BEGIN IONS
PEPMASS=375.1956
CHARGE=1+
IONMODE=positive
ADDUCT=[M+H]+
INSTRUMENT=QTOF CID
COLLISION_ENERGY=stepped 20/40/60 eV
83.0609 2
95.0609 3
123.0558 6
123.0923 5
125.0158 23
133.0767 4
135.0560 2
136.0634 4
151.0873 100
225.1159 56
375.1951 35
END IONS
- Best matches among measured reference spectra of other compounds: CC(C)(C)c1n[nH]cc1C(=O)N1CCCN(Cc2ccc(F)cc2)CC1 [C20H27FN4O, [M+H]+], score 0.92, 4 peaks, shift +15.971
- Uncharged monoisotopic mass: 374.1873
- Candidate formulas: C10H28ClFN10S (-2.3 ppm), C20H27ClN4O (+2.6 ppm), C16H32ClFO6 (+3.2 ppm), C17H27FN2O6 (+8.0 ppm); 72 CHNOPSFCl formulas within 10 ppm
- Top-ranked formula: C20H27ClN4O
- Is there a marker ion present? 125.0158 = chlorobenzyl
- Structure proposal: Cc1n[nH]c(C(C)C)c1C(=O)N1CCCN(Cc2ccc(Cl)cc2)CC1
